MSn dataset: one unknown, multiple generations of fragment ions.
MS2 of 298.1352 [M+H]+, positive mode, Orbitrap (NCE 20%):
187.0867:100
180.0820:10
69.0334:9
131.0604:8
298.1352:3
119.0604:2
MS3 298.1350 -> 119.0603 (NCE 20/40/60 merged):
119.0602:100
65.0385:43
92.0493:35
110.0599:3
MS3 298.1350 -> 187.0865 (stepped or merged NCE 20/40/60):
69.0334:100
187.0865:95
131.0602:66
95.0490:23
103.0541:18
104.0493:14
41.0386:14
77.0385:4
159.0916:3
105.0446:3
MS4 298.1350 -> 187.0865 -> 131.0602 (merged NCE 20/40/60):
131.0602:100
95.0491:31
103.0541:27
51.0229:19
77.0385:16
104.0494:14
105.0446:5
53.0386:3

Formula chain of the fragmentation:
C17H17FN3O+ -(C10H10FNO)-> C7H7N2+
C17H17FN3O+ -(C6H6FN)-> C11H11N2O+ -(C3H4O)-> C8H7N2+
formula	C17H16FN3O
smiles	CC(Cn1ncc2ccccc21)C(=O)Nc1ccc(F)cc1
